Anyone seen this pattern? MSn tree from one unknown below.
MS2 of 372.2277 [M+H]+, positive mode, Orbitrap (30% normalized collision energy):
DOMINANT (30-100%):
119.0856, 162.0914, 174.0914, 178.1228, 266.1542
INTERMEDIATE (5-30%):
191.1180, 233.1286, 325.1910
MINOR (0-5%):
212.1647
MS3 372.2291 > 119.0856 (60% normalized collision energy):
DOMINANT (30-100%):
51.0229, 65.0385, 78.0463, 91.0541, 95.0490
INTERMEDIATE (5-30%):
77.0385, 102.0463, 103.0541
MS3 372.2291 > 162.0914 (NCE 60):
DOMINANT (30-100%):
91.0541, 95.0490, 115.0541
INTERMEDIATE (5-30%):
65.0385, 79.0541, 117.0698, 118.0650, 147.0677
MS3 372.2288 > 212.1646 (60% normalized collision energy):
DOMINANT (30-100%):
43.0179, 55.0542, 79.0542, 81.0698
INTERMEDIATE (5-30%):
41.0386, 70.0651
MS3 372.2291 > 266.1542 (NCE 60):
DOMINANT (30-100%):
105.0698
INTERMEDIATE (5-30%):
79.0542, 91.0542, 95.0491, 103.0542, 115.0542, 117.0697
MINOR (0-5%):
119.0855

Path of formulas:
C21H30N3O3+ -(C11H18N2O2)-> C10H12NO+
C21H30N3O3+ -(C3H10N2O2)-> C18H20NO+
formula: C21H29N3O3
smiles: CC(=O)NCC12CC(C(=O)NCCc3ccccc3)(C1)C1(CCNCC1)O2
